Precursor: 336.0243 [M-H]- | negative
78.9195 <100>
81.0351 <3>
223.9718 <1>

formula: C15H16BrNO3
fragments: 81.0351 C5H5O-, 78.9195 Br-
diagnostic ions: 78.9195 = bromide
smiles: o1ccc(C)c1C(=O)NC(C)(CO)c1cccc(Br)c1
instrument: Bruker timsTOF Pro 2
collision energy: 40 eV
ccs: 171.8
